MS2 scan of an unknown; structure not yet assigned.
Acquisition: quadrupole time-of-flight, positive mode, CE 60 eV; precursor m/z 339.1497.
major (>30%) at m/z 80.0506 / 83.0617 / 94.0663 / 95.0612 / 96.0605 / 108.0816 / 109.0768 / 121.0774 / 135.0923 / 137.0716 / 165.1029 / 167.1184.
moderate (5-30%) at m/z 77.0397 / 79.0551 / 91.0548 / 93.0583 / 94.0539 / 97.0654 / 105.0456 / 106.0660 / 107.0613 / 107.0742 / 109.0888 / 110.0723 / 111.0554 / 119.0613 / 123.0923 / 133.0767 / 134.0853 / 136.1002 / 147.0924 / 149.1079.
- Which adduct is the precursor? [M+H]+
- Which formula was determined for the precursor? C15H23N4O3S+
- Suggest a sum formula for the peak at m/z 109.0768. C6H9N2+
- Deduce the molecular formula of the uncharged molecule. C15H22N4O3S
- IHD? 7
- Functional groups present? nitrile; sulfonamide; pyrazole
- Structure, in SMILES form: Cn1nccc1C1OCCCC1CNS(=O)(=O)CC1(C#N)CC1
- Name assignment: 1-(1-cyanocyclopropyl)-N-{[(2R,3S)-2-(1-methyl-1H-pyrazol-5-yl)oxan-3-yl]methyl}methanesulfonamide
